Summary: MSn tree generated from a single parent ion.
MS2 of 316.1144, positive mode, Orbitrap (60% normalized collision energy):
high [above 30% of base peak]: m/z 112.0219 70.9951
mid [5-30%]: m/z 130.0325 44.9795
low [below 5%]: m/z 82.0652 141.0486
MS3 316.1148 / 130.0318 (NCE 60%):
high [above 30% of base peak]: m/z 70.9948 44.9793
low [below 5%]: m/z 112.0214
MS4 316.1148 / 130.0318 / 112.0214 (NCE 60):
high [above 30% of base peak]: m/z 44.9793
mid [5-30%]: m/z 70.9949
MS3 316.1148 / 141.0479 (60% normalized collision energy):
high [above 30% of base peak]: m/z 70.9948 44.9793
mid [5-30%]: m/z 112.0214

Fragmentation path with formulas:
C13H22N3O2S2+, minus C8H14N2OS gives C5H8NOS+, minus H2O gives C5H6NS+
C13H22N3O2S2+, minus C7H13NO2S gives C6H9N2S+
1. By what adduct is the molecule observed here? [M+H]+
2. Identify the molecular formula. C13H21N3O2S2
3. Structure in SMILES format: C1CN(Cc2csc(C)n2)CCC1NS(=O)(=O)C1CC1
